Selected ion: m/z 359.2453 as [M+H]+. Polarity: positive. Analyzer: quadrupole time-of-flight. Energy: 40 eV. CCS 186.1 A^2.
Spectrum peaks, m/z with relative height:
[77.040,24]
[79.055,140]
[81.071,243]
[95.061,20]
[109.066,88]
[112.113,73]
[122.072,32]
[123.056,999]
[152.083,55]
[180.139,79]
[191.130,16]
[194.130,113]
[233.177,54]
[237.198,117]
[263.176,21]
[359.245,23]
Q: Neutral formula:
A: C20H30N4O2
Q: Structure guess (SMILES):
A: Cc1nc(C(=O)N2CC(C)CN(C(=O)C3(C4CC4)CC3)CC2C)c(C)[nH]1
Q: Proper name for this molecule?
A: 4-{[1,1'-bi(cyclopropane)]-1-carbonyl}-1-(2,5-dimethyl-1H-imidazole-4-carbonyl)-2,6-dimethyl-1,4-diazepane
